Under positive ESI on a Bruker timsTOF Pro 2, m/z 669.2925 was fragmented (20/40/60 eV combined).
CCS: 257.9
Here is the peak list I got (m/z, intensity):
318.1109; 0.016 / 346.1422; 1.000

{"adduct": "[2M+Na]+", "formula": "C20H21NO3", "smiles": "O=C(O)c1ccccc1CCNC(=O)C1(c2ccccc2)CCC1"}
